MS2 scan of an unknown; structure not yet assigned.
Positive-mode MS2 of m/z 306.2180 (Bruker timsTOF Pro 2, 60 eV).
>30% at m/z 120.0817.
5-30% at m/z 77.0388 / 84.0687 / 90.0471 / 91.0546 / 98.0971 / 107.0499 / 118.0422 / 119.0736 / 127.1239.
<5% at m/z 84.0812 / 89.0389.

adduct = [M+H]+
formula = C17H27N3O2
smiles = C(O)C(CC)N1CCN(Cc2ccc(C(=O)NC)cc2)CC1
